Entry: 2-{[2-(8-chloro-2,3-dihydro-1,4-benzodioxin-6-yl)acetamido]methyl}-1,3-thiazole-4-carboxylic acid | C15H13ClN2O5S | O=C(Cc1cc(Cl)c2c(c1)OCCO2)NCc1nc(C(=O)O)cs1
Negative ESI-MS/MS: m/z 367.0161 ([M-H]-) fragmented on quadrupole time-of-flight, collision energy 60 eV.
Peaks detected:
70.9835 57; 97.9942 116; 113.0180 999; 169.0395 25; 179.9857 25; 180.9698 25
Ion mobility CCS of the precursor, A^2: 179.6
